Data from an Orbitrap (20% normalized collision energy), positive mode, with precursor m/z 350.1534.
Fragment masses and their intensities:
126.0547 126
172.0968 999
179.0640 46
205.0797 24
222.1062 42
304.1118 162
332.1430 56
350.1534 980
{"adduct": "[M+H]+", "formula": "C17H23N3O3S", "smiles": "c1sccc1-c1c(C)nn(CCNC(=O)CCC(=O)OCC)c1C"}
